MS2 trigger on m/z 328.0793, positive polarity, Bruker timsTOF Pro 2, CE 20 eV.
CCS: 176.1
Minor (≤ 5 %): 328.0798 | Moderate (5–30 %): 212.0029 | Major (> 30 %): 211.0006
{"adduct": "[M+H]+", "formula": "C13H17N3O3S2", "fragments": "211.0006 C8H7N2OS2+", "rdbe": "7", "name": "2-(dimethylamino)-N-[(1,4-dioxan-2-yl)methyl]thieno[2,3-d][1,3]thiazole-5-carboxamide", "smiles": "CN(C)c1nc2sc(C(=O)NCC3COCCO3)cc2s1"}
